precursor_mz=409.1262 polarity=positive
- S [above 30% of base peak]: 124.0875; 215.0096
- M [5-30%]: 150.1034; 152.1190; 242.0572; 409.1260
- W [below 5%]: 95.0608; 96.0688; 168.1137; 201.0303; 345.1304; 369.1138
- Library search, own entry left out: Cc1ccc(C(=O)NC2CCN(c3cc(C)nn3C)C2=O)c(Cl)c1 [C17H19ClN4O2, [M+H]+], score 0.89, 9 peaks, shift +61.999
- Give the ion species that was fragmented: [M+H]+
- Molecule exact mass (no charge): 408.1180
- Write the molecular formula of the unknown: C17H18F2N6O2S
- What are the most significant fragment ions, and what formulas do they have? 242.0572 C10H10F2N3S+, 215.0096 C8H5F2N2OS+, 124.0875 C6H10N3+
- Translate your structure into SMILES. Cc1cc(N2CCC(NC(=O)c3cc4c(C(F)F)nn(C)c4s3)C2=O)n(C)n1
- Instrument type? Bruker timsTOF Pro 2
- Collision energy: 40 eV
- CCS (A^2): 202.3
